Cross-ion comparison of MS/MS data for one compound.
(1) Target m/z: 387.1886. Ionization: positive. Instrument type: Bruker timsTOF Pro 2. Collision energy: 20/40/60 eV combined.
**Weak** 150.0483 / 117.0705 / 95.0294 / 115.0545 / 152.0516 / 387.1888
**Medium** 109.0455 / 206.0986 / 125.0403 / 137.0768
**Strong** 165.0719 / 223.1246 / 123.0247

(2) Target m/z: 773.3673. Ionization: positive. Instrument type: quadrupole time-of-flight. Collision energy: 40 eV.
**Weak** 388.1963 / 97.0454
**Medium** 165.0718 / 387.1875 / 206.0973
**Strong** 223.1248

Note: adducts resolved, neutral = 386.1813 from 387.1886 as [M+H]+; 386.1800 from 773.3673 as [2M+H]+.
Candidate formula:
C22H24F2N2O2
Assigned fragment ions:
from the [M+H]+ precursor, 223.1246 C12H16FN2O+, 125.0403 C7H6FO+
Top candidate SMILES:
c1ccc(F)c(C(=O)N2CCC(NC3CCCOc4cc(F)ccc43)CC2)c1
